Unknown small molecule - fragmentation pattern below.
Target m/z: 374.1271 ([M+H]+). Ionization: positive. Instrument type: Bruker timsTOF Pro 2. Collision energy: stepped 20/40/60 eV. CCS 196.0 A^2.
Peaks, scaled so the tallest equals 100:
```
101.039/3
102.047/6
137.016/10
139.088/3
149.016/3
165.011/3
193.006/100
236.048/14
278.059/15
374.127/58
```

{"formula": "C19H20ClN3O3", "rdbe": "11", "smiles": "C(=O)(c1oc2ccc(Cl)cc2c1C)N1CCOCC1c1c(C)n[nH]c1C"}
